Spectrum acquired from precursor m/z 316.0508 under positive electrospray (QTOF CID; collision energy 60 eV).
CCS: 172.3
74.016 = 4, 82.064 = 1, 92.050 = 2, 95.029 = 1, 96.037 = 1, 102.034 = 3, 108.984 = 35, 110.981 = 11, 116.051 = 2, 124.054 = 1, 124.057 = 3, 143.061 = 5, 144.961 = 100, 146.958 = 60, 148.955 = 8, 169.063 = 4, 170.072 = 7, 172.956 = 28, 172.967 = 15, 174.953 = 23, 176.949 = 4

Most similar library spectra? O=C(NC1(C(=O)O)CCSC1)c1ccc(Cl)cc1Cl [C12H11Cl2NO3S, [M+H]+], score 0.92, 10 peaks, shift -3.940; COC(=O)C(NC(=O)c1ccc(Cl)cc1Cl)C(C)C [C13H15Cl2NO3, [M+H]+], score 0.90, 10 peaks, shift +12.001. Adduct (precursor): [M+H]+. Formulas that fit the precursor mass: C14H15Cl2NO3 (+2.0 ppm), C19H10NO2P (-4.4 ppm), C8H9F4N5O2S (+7.0 ppm); 70 CHNOPSFCl formulas within 10 ppm. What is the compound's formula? C14H15Cl2NO3. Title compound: 2-[1-(3,4-dichlorobenzoyl)piperidin-4-yl]acetic acid. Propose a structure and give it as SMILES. O=C(O)CC1CCN(C(=O)c2ccc(Cl)c(Cl)c2)CC1.
